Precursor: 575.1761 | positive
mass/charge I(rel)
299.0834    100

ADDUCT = [2M+Na]+
FORMULA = C14H16N2O2S
INSTRUMENT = Bruker timsTOF Pro 2
COLLISION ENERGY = 40 eV
CCS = 232.4
